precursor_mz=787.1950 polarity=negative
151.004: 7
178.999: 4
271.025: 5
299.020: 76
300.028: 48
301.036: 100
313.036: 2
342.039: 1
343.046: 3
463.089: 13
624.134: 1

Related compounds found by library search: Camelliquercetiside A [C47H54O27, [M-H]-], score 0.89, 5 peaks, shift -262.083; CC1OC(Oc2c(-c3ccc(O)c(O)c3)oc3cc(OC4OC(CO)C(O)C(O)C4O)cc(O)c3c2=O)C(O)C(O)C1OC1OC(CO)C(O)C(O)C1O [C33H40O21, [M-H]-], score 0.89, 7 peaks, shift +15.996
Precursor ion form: [M-H]-
Which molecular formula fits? C33H40O22
Precursor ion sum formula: C33H39O22-
Can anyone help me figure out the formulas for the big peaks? 463.089 C21H19O12-; 301.036 C15H9O7-; 300.028 C15H8O7-; 299.020 C15H7O7-; 271.025 C14H7O6-; 151.004 C7H3O4-
Which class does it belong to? Flavonoids
What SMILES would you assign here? O=c1c(OC2OC(CO)C(O)C(O)C2O)c(-c2ccc(O)c(O)c2)oc2cc(OC3OC(COC4OC(CO)C(O)C(O)C4O)C(O)C(O)C3O)cc(O)c12
Title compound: Quercetin 3-O-beta-D-glucose-7-O-beta-D-gentiobioside
Reported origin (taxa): Gleditsia triacanthos
Instrument: Orbitrap ID-X
CE: NCE 45
